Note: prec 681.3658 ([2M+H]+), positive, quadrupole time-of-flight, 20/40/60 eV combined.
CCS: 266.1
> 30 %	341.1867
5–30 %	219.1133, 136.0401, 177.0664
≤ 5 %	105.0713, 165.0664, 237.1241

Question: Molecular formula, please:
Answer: C20H24N2O3
Question: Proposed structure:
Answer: Cn1ccc(C(=O)N2CCC(OCCc3ccccc3)CC2)cc1=O
